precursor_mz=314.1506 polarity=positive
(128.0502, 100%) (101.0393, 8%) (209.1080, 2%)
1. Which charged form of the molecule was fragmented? [M+H]+
2. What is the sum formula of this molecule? C17H19N3O3
3. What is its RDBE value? 10
4. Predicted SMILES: COCC1(C(N)=O)CCCN1C(=O)c1ccc2ccccc2n1
5. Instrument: Bruker timsTOF Pro 2
6. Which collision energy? 60 eV
7. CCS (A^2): 166.6
